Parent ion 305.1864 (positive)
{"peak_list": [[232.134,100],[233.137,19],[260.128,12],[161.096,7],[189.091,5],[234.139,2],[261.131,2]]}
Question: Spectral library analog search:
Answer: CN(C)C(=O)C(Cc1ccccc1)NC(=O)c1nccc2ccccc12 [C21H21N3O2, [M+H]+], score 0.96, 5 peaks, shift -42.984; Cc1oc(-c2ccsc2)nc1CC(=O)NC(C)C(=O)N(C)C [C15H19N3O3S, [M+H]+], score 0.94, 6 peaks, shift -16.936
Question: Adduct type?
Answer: [M+H]+
Question: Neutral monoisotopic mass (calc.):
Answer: 304.1787
Question: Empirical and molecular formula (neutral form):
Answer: C17H24N2O3
Question: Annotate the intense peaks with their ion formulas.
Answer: 260.128 C15H18NO3+, 232.134 C14H18NO2+, 189.091 C12H13O2+, 161.096 C11H13O+
Question: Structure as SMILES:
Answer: C(C)(NC(=O)COc1cccc2c1CCCC2)C(=O)N(C)C
Question: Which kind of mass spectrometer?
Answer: Bruker timsTOF Pro 2
Question: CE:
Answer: 20 eV
Question: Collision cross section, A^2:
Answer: 178.4
